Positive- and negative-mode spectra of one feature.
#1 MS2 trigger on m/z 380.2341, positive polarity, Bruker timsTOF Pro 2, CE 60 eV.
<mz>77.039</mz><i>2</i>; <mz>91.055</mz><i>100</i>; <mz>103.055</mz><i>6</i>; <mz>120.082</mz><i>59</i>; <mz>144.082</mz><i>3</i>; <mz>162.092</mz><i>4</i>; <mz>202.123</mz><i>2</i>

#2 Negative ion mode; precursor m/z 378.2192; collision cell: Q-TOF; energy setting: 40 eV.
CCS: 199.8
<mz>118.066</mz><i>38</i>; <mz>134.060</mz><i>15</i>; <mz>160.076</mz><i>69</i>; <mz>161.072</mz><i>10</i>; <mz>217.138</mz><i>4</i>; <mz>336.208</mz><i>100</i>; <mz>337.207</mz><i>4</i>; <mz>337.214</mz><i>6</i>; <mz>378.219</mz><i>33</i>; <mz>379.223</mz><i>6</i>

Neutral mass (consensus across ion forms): 379.2268 from 380.2341 as [M+H]+, 379.2265 from 378.2192 as [M-H]-
{"formula": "C23H29N3O2", "fragments": "from the [M-H]- precursor, 336.208 C21H26N3O-; 161.072 C9H9N2O-; 160.076 C10H10NO-; 134.060 C8H8NO-; 118.066 C8H8N-", "smiles": "C1CN(Cc2ccccc2)CCC1C(=O)NC(C)c1cccc(NC(C)=O)c1"}
